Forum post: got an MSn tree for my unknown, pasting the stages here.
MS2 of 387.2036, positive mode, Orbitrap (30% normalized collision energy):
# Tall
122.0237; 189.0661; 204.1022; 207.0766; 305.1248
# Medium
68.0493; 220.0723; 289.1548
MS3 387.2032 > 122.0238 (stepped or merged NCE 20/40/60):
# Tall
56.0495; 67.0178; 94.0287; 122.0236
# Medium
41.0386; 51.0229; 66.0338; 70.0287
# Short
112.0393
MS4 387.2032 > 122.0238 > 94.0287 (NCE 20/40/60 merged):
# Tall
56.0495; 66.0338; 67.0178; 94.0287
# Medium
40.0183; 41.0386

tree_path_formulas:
C20H27N4O4+ -(C14H23N3O2)-> C6H4NO2+ -(CO)-> C5H4NO+
Precursor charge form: [M+H]+
Best-fit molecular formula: C20H26N4O4
Translate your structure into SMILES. CCc1nnc(C2CC(O)CN2C(=O)c2ccnc(OC3CCCCC3)c2)o1
